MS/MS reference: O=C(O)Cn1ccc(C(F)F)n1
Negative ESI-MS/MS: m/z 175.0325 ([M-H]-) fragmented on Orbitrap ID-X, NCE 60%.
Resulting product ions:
44.9979 88 CHO2-
50.0032 61 C3N-
64.0189 100 C4H2N-
65.0140 30 C3HN2-
91.0297 69 C5H3N2-
111.0361 73 C5H4FN2-
